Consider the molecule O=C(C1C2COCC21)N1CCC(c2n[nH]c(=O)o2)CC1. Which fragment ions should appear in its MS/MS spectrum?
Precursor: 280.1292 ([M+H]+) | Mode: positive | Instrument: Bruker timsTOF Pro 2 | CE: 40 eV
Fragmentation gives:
170.0934   100, 83.0498   49, 112.0764   29, 84.0811   11, 111.0444   10, 82.0658   6, 92.0501   4, 109.0769   4, 97.0756   3, 94.0661   3, 152.0817   3, 126.1029   3
